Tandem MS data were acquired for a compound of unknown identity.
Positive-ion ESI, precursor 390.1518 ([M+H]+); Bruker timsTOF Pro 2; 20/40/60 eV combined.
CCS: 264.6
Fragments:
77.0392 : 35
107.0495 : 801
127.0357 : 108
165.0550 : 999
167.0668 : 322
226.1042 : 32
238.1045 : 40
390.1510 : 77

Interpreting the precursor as [M+H]+ gives M = 390.1518 - 1.0073, i.e. 389.1445 Da.
Formula: C21H21F2NO4, +1.7 ppm, RDBE 11 (one of 106 candidates at 10 ppm).
Fragment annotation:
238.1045 C13H14F2NO+, loss of C8H8O3
167.0668 C10H9F2+, loss of C11H13NO4
165.0550 C9H9O3+, loss of C12H13F2NO
127.0357 C7H5F2+, loss of C14H17NO4
107.0495 C7H7O+, loss of C14H15F2NO3; hydroxybenzyl
Spectrum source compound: CN(Cc1ccc(OCC(=O)O)cc1)C(=O)C1(c2c(F)cccc2F)CCC1, C21H21F2NO4.
